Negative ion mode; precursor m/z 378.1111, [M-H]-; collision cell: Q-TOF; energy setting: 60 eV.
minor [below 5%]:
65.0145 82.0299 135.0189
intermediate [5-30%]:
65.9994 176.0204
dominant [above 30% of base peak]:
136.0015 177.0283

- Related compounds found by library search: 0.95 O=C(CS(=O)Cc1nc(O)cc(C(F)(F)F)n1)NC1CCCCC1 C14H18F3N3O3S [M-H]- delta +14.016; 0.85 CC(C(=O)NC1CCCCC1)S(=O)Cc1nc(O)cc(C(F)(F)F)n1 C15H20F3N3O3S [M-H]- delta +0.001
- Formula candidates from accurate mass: C15H20F3N3O3S (+1.7 ppm), C12H27ClFN3O3S2 (+4.6 ppm), C10H18ClF4N7O2 (+9.8 ppm); 126 CHNOPSFCl formulas within 10 ppm
- Which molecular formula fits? C15H20F3N3O3S
- Substructure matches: amide, pyrimidine, trifluoromethyl
- Report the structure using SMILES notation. N(C)(C(=O)CS(=O)Cc1nc(O)cc(C(F)(F)F)n1)C1CCCCC1
